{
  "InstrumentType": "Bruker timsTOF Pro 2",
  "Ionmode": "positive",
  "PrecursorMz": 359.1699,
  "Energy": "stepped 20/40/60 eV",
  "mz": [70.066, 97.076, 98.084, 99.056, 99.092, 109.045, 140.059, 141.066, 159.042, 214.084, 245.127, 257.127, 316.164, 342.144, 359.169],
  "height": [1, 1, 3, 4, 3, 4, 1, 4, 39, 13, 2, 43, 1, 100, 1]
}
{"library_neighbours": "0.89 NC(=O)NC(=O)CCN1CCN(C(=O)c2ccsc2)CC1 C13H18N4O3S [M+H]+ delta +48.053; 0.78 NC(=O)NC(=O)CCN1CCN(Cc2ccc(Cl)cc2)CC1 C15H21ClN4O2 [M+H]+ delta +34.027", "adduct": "[M+H]+", "candidate_formulas": "C13H23ClN8O2 (-1.7 ppm), C16H21F3N4O2 (+2.7 ppm), C18H22N4O4 (-4.1 ppm), C11H22N10O2S (-6.1 ppm), C12H28Cl2N6O2 (-6.9 ppm); 68 CHNOPSFCl formulas within 10 ppm", "formula": "C16H21F3N4O2", "smiles": "NC(=O)NC(=O)CCN1CCN(Cc2cccc(C(F)(F)F)c2)CC1", "name": "[3-(4-{[3-(trifluoromethyl)phenyl]methyl}piperazin-1-yl)propanoyl]urea"}
